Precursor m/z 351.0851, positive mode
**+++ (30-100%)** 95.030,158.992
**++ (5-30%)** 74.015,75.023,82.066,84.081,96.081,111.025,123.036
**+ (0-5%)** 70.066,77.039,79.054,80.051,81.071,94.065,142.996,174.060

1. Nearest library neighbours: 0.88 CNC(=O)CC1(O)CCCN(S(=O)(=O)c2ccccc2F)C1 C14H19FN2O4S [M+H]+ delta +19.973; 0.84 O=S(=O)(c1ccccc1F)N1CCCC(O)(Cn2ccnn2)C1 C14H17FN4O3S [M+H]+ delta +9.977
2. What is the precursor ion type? [M+H]+
3. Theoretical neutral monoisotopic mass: 350.0770
4. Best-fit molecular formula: C13H19FN2O4S2
5. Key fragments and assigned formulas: 158.992 C6H4FO2S+; 96.081 C6H10N+; 95.030 C6H4F+; 84.081 C5H10N+; 75.023 C6H3+
6. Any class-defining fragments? 84.081 = tetrahydropyridinium (piperidine type)
7. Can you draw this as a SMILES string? CS(=O)(=O)NCC1CCCCN1S(=O)(=O)c1ccccc1F
8. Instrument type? Bruker timsTOF Pro 2
9. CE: 60 eV
10. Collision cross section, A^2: 164.6
